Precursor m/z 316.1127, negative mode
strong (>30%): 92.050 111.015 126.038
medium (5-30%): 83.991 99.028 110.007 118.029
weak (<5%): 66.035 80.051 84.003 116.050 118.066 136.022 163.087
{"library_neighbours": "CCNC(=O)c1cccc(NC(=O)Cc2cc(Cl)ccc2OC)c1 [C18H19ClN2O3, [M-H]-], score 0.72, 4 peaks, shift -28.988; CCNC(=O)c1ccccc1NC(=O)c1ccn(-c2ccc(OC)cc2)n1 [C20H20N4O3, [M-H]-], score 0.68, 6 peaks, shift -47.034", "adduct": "[M-H]-", "formula": "C16H19N3O2S", "fragments": "126.038 C6H8NS-, 111.015 C5H5NS-, 110.007 C5H4NS-, 92.050 C6H6N-, 83.991 C3H2NS-", "groups": "amide, benzene ring, thiazole", "smiles": "c1(NC(=O)c2ncsc2C(C)C)ccc(C(=O)NCC)cc1", "instrument": "Bruker timsTOF Pro 2", "collision_energy": "60 eV", "ccs": "184.9"}
